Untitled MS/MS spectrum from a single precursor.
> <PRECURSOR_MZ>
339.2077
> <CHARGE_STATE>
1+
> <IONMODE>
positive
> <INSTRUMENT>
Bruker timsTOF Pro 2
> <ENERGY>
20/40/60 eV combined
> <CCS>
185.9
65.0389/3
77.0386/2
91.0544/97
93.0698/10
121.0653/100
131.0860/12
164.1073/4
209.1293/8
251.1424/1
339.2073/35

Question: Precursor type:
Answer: [M+H]+
Question: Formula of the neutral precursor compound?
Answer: C21H26N2O2
Question: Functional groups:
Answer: amide, methoxy, tertiary amine, benzene ring
Question: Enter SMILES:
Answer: CN(CC(=O)NC1CCCc2ccccc21)Cc1ccccc1OC
